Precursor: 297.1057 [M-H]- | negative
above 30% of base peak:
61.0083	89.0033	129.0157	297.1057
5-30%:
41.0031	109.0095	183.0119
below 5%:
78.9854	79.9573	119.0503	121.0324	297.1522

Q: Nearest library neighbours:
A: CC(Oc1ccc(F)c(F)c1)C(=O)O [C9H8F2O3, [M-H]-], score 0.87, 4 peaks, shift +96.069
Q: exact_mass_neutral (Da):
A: 298.1129
Q: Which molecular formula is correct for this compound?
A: C14H16F2N2O3
Q: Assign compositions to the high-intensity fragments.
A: 129.0157 C6H3F2O-, 109.0095 C6H2FO-, 89.0033 C6HO-, 41.0031 C2HO-
Q: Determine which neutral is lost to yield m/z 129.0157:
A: C8H12N2O2
Q: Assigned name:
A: 2,6-difluoro-3-hydroxy-N-[1-(2-oxopyrrolidin-1-yl)propan-2-yl]benzamide
Q: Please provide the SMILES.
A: CC(CN1CCCC1=O)NC(=O)c1c(F)ccc(O)c1F
Q: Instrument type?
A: Orbitrap ID-X, MSn scans merged into one pseudo-MS2
Q: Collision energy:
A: NCE 20/40/45/60 merged
